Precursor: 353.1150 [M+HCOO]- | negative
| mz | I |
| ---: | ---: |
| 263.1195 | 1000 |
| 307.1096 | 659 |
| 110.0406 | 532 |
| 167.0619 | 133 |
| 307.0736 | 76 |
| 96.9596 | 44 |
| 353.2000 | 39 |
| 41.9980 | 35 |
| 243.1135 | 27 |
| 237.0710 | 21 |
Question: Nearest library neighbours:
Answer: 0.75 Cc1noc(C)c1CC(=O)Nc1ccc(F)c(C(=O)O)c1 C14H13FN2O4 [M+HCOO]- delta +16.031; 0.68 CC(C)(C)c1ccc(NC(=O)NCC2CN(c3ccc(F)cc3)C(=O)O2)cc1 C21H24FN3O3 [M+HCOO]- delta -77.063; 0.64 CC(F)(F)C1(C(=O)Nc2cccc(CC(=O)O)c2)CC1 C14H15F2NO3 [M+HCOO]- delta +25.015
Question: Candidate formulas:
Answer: C11H22ClN4O2P (-0.3 ppm), C12H22Cl2N4O (-0.9 ppm), C15H17FN2O4 (-1.4 ppm), C10H17F5N2O3 (+2.8 ppm); 23 CHNOPSFCl formulas within 5 ppm
Question: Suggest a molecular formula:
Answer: C15H17FN2O4
Question: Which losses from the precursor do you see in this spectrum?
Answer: CH2O2 (formic acid from the adduct) to 307.1096
Question: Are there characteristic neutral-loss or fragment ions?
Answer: 41.9980 = cyanate
Question: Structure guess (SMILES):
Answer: O=C(CN1CCCCCC1=O)Nc1ccc(F)c(C(=O)O)c1
Question: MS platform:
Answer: Orbitrap ID-X
Question: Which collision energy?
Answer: merged NCE 15/20/60
